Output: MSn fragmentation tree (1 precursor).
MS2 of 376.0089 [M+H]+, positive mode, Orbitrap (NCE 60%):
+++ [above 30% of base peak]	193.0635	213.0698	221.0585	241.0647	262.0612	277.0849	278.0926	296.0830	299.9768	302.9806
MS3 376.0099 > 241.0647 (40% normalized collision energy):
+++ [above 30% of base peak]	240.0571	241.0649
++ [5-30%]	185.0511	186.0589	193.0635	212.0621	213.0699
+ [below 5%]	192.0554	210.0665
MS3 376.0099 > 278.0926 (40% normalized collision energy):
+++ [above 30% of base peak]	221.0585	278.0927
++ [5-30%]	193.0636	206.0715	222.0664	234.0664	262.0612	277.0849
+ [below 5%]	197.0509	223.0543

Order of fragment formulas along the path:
C16H12BrFN3O2+ -(C3H4BrO)-> C13H8FN3O+
C16H12BrFN3O2+ -(BrF)-> C16H12N3O2+
Formula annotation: C16H11BrFN3O2. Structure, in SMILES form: n1cnc(Nc2cccc(Br)c2F)c2cc3c(cc12)OCCO3.
